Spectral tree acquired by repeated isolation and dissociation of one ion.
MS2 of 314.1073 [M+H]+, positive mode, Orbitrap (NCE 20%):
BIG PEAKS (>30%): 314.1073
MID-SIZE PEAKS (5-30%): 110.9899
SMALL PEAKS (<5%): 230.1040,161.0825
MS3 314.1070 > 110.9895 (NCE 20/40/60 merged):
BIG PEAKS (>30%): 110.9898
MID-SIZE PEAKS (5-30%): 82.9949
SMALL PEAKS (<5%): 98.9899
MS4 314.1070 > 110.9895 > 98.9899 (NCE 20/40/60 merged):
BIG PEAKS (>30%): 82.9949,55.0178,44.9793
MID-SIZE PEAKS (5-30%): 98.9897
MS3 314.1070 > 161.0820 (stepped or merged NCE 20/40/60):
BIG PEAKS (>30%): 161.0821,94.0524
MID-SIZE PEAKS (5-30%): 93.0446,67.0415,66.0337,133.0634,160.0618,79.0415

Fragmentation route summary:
C15H16N5OS+ -(C10H13N5)-> C5H3OS+ -(C)-> C4H3OS+
C15H16N5OS+ -(C7H7NOS)-> C8H9N4+
{"formula": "C15H15N5OS", "smiles": "O=C(c1cccs1)N1CCN(c2nnc3ccccn23)CC1", "name": "1-(THIOPHENE-2-CARBONYL)-4-{[1,2,4]TRIAZOLO[4,3-A]PYRIDIN-3-YL}PIPERAZINE"}
